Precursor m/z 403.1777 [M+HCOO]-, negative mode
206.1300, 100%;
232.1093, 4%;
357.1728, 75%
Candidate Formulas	C18H27FO6 (+0.9 ppm), C19H23FN4O2 (-2.8 ppm), C17H22F4N4 (+4.0 ppm), C10H28ClN8O2P (+9.4 ppm), C20H32Cl2O (-9.8 ppm); 60 CHNOPSFCl formulas within 10 ppm
Formula	C19H23FN4O2
Fragments	357.1728 C19H22FN4O2-; 232.1093 C12H14N3O2-; 206.1300 C11H16N3O-
Rdbe	10
Smiles	CCCC(NC(=O)NCc1ccc(F)cc1)C(=O)NCc1cccnc1
Instrument	Bruker timsTOF Pro 2
Collision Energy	20 eV
Ccs	271.7
